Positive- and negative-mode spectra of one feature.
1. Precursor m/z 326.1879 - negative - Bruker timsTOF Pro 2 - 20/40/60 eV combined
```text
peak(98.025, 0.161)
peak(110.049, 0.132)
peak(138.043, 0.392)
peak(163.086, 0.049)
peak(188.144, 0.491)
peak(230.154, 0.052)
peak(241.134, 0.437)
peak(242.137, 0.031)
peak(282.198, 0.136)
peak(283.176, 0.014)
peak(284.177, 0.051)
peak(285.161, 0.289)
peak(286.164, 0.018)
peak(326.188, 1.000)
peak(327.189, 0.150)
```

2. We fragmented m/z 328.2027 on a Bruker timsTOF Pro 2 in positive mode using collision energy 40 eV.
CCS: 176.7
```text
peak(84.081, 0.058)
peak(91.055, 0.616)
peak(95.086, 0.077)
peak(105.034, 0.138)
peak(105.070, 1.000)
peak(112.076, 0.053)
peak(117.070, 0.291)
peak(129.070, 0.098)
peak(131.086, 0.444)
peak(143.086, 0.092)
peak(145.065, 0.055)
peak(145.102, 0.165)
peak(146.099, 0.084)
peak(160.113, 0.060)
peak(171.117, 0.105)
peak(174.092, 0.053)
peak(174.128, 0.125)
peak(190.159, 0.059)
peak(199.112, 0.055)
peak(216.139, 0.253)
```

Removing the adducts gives 327.1952 from 326.1879 as [M-H]-; 327.1954 from 328.2027 as [M+H]+.
Question: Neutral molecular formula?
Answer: C19H25N3O2
Question: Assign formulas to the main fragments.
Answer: from the [M+H]+ precursor, 216.139 C14H18NO+; 131.086 C10H11+; 117.070 C9H9+; 105.070 C8H9+; 91.055 C7H7+
Question: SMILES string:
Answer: Cc1noc(C)c1NC(=O)N1CCCC(C)(c2ccccc2)CC1
